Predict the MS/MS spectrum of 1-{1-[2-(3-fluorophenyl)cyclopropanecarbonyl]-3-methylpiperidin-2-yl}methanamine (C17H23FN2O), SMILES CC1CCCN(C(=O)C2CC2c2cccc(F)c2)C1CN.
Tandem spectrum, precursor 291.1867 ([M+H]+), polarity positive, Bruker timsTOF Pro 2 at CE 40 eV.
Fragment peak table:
145.046 100 C10H6F+
163.056 94 C10H8FO+
274.161 93 C17H21FNO+
135.061 92 C9H8F+
112.113 72 C7H14N+
95.086 24 C7H11+
115.055 23
173.052 13
Ion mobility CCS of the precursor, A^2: 177.8
